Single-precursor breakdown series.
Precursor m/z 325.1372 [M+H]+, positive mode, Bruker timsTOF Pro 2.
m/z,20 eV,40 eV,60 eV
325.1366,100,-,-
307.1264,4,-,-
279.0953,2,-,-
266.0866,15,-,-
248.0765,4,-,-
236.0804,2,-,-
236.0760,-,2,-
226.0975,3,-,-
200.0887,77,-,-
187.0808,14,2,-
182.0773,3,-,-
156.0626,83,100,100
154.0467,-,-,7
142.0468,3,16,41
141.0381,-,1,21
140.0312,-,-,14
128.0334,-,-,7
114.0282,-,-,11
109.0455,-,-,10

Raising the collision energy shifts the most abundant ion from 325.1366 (C16H19F2N2O3+) to 156.0626 (C8H8F2N+).
1. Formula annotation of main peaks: 266.0866 C13H12F2N2O2+; 200.0887 C10H12F2NO+; 187.0808 C9H11F2NO+; 156.0626 C8H8F2N+; 142.0468 C7H6F2N+; 141.0381 C7H5F2N+; 140.0312 C7H4F2N+; 114.0282 C6H4F2+
2. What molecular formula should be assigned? C16H18F2N2O3
3. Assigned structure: c1c(N(CCCO)Cc2noc3c2COCC3)ccc(F)c1F
